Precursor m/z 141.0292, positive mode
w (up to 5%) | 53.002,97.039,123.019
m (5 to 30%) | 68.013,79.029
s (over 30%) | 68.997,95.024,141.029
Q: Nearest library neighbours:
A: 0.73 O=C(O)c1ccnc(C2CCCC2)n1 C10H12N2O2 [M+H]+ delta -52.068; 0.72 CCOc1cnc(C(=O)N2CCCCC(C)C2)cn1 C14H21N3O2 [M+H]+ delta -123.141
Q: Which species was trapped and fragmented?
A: [M+H]+
Q: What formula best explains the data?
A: C5H4N2O3
Q: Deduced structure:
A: n1cc(=O)c(C(=O)O)c[nH]1
Q: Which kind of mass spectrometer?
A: Orbitrap ID-X
Q: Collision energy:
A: NCE 45
